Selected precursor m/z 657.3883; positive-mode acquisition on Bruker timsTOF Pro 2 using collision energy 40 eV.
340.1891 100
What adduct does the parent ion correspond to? [2M+Na]+
Identify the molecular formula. C19H27NO3
The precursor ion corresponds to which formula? C38H54N2NaO6+
Give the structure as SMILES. COc1ccccc1C1CCCN1C(=O)CC1(O)CCCCC1
